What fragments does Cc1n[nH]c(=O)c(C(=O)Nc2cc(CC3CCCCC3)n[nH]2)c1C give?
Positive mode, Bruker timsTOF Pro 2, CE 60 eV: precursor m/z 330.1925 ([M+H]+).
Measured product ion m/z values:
- SHORT (<5%): 92.0511 150.0664 201.0779 203.0940 256.1456
- MEDIUM (5-30%): 77.0398 80.0504 84.0567 97.0645 123.0561 172.0875 190.1341 214.0748 216.0886 228.0892 312.1826
- TALL (>30%): 95.0502 151.0505 180.1505 229.0966
